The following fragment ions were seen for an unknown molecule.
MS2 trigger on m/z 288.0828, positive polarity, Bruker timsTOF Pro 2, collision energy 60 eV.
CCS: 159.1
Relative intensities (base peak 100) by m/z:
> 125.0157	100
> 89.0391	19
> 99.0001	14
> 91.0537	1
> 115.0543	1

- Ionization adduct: [M+H]+
- Exact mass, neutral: 287.0747
- PRECURSOR_FORMULA: C13H19ClNO2S+
- Which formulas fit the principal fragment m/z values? 125.0157 C7H6Cl+; 89.0391 C7H5+
- The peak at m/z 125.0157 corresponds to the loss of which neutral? C6H13NO2S
- Proposed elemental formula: C13H18ClNO2S
- Determine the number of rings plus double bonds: 5
- Can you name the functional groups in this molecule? tertiary amine, benzene ring, aryl chloride
- Propose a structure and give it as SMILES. O=S1(=O)CCN(CCCc2ccc(Cl)cc2)CC1
- Chemical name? 4-[3-(4-chlorophenyl)propyl]-1lambda6-thiomorpholine-1,1-dione
